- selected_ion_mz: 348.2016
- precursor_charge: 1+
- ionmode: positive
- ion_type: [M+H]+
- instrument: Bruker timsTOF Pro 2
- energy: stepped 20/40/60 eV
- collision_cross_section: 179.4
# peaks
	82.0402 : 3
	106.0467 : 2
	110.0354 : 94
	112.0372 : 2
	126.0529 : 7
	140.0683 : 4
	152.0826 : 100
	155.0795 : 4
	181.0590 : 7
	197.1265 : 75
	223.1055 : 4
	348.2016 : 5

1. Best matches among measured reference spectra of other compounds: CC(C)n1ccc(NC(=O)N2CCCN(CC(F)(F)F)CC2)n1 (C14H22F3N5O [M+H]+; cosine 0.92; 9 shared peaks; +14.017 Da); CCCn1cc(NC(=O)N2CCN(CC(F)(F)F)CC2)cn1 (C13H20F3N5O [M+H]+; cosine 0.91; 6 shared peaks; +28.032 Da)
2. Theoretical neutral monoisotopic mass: 347.1933
3. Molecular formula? C15H24F3N5O
4. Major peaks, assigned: 197.1265 C8H16F3N2+; 152.0826 C7H10N3O+; 110.0354 C4H4N3O+
5. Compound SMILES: C(=O)(Nc1cnn(C(C)C)c1)N1CCN(CC(F)(F)F)CC(C)C1
